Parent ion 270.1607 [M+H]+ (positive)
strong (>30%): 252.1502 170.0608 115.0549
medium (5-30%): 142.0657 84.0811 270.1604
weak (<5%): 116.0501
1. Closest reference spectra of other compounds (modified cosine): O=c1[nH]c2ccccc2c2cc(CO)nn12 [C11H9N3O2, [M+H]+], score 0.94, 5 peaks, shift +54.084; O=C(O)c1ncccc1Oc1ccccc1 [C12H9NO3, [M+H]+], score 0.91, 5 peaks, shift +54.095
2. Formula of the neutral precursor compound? C16H19N3O
3. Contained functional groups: amide; primary amine; benzene ring; pyridine; pyrrolidine
4. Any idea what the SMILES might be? Cc1ccc2cccc(C(=O)N3CCCC3CN)c2n1
5. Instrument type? Bruker timsTOF Pro 2
6. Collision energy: stepped 20/40/60 eV
7. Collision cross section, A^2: 255.7
